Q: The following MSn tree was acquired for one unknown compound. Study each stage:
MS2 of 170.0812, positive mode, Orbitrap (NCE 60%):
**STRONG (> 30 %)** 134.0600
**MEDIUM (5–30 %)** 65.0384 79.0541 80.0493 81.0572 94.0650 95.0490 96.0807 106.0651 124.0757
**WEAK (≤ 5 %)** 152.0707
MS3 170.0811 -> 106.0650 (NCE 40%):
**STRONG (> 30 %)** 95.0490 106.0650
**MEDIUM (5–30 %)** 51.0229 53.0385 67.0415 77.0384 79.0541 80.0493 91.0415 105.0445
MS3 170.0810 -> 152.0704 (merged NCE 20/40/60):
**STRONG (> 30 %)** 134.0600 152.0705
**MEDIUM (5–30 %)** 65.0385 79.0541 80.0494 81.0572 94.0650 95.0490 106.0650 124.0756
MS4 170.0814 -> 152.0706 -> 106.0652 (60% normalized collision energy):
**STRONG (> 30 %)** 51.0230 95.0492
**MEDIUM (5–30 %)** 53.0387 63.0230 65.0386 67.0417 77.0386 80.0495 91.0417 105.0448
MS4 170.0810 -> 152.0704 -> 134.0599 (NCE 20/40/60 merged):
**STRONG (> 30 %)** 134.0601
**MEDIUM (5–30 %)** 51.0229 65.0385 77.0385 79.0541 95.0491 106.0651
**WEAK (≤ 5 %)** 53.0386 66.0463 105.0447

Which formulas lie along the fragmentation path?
C8H12NO3+ -(CH4O3)-> C7H8N+
C8H12NO3+ -(H2O)-> C8H10NO2+ -(CH2O2)-> C7H8N+
C8H12NO3+ -(H2O)-> C8H10NO2+ -(H2O)-> C8H8NO+
What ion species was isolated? [M+H]+. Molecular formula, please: C8H11NO3. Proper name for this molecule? pyridoxine. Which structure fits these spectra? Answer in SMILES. Cc1ncc(CO)c(CO)c1O.
